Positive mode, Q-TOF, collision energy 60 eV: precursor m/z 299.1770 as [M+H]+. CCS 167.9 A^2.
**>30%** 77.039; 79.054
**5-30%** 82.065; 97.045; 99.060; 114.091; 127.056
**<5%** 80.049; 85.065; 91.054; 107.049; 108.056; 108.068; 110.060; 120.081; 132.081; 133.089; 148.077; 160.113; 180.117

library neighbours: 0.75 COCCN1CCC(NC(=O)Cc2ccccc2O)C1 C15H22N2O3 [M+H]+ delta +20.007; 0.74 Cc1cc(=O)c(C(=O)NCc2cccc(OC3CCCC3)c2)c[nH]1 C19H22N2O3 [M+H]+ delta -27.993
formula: C15H23FN2O3
precursor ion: C15H24FN2O3+
smiles: CNC(=O)C1(COC)CCCN1C(=O)C(F)=C1CCCC1
